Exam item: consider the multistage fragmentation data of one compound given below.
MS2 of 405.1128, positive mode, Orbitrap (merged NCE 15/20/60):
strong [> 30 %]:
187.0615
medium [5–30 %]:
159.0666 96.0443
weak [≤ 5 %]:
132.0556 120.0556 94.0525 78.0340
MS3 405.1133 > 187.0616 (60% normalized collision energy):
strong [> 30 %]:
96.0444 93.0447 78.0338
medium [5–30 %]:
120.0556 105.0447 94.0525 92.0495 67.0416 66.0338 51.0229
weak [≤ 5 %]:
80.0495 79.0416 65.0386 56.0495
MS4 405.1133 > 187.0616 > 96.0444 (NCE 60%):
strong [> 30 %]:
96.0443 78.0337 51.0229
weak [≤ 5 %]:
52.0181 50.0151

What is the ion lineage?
C20H17N6O2S+ -(C11H10N2OS)-> C9H7N4O+
Adduct: [M+H]+
Formula: C20H16N6O2S
Smiles: Nc1c(C(=O)Nc2cccc(NC(=O)c3cccs3)c2)cnn1-c1ccccn1
